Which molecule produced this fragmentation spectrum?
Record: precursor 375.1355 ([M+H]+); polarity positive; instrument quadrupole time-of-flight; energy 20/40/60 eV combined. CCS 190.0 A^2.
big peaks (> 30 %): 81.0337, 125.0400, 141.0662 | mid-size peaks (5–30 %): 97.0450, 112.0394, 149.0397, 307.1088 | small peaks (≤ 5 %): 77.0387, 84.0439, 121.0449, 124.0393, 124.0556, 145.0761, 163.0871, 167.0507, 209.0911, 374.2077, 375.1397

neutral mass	374.1278
precursor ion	C19H20FN2O5+
fragments	141.0662 C6H9N2O2+; 112.0394 C5H6NO2+; 81.0337 C5H5O+
formula	C19H19FN2O5
rdbe	11
groups	carboxylic acid, amide, lactam, benzene ring, furan, aryl fluoride
smiles	O=C(O)CC(NC(=O)C1CC(=O)N(Cc2ccco2)C1)c1ccc(F)cc1
